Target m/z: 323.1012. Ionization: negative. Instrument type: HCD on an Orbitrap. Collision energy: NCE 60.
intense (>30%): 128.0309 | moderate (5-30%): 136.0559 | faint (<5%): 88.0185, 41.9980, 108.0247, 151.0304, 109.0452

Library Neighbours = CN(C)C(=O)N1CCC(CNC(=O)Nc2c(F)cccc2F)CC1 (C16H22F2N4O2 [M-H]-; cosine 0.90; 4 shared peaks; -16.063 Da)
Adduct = [M-H]-
Formula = C16H15F3N2O2
Smiles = c1(F)cccc(F)c1NC(=O)NCC(OC)c1cccc(F)c1
